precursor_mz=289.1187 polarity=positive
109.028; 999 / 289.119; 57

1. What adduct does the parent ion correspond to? [M+H-H2O]+
2. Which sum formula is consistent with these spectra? C15H18N2O5
3. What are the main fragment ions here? 109.028 C6H5O2+
4. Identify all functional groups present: carboxylic acid; amide; furan
5. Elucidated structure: Cc1occc1C(=O)NNC(=O)C1C2CCC(C2)C1C(=O)O
6. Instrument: Orbitrap ID-X
7. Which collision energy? NCE 15%
